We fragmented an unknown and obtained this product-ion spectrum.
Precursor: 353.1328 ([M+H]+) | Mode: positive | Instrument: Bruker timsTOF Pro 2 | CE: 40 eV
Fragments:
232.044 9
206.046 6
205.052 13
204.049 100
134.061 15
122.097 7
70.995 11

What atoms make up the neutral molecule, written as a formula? C20H20N2O2S. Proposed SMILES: COc1cccc(-c2nc(CC(=O)Nc3ccc(C)cc3C)cs2)c1. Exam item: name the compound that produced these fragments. N-(2,4-dimethylphenyl)-2-[2-(3-methoxyphenyl)-1,3-thiazol-4-yl]acetamide.
